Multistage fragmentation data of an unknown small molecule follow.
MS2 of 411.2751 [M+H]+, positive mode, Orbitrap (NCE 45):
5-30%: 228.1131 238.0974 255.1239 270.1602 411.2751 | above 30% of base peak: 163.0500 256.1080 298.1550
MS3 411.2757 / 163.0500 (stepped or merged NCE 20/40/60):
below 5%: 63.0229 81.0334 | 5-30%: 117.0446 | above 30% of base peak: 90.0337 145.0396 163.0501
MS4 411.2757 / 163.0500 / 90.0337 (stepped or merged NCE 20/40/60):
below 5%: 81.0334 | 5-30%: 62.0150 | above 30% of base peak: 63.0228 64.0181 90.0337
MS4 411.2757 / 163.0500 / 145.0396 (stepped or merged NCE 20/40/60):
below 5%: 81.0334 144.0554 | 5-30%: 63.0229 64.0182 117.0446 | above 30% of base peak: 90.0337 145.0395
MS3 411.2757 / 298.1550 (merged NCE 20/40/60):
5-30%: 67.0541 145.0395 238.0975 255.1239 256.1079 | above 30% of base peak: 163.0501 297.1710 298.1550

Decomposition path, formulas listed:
C24H35N4O2+, minus C7H15N gives C17H20N3O2+
{"formula": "C24H34N4O2", "smiles": "CCCOc1nc2ccccc2nc1N1CCCC(C(=O)NC2CCCCC2C)C1"}
